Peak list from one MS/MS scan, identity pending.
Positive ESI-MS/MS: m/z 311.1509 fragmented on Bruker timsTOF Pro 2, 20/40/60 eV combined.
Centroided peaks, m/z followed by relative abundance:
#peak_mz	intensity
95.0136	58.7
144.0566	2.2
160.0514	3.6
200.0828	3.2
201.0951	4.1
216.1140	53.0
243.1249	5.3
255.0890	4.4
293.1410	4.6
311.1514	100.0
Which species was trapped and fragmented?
[M+H]+
Neutral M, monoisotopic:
310.1430
Which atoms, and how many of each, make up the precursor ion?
C17H19N4O2+
Give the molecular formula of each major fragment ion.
243.1249 C13H15N4O+, 216.1140 C12H14N3O+, 95.0136 C5H3O2+
Which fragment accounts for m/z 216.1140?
C12H14N3O+
Loss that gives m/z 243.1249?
C4H4O
Formula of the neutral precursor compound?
C17H18N4O2
Compute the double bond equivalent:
11
Which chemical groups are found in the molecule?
amide, pyridine, furan, pyrazole
Structure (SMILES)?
CC(C)(C)c1cc(NC(=O)c2ccco2)n(-c2ccccn2)n1
